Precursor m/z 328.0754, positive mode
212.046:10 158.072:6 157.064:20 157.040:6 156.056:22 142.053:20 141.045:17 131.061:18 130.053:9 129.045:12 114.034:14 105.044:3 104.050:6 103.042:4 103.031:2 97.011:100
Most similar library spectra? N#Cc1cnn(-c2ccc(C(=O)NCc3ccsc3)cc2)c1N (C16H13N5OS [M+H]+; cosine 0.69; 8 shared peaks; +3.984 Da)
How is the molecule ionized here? [M+H]+
What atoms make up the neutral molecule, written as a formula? C16H13N3O3S
Label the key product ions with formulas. 212.046 C11H6N3O2+; 158.072 C9H8N3+; 157.040 C9H5N2O+; 156.056 C9H6N3+; 141.045 C9H5N2+; 114.034 C8H4N+; 104.050 C7H6N+; 97.011 C5H5S+
Enter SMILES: O=C(Cc1cccs1)Nc1ccc(-n2ccc(C(=O)O)n2)cc1
Instrument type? Bruker timsTOF Pro 2
CE: 60 eV
Collision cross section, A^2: 184.3
